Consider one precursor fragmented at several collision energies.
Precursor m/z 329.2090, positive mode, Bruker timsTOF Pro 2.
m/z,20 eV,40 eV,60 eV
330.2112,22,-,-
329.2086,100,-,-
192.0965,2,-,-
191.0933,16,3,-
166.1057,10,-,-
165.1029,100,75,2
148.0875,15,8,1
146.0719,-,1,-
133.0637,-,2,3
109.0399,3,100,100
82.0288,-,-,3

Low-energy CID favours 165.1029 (C9H13N2O+), whereas high-energy CID favours 109.0399 (C5H5N2O+).
1. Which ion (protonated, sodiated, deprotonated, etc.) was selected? [M+H]+
2. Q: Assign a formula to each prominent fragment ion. 191.0933 C9H11N4O+, 165.1029 C9H13N2O+, 148.0875 C8H10N3+, 109.0399 C5H5N2O+
3. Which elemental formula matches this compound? C17H24N6O
4. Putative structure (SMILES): Cc1c(C(=O)N2CCCC2c2ccc(N)nn2)cnn1CC(C)C
